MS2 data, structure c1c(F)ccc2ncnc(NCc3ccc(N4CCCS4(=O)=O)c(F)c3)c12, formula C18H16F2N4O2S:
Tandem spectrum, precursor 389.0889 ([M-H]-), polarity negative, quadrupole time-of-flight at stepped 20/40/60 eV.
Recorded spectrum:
142.0899: 4 / 160.0316: 9 <C8H3FN3-> / 295.0920: 6 / 296.0866: 3 / 296.1001: 4 <C17H12F2N3-> / 297.0945: 51 <C16H11F2N4-> / 325.1296: 17 <C18H15F2N4-> / 389.0879: 100 <C18H15F2N4O2S->
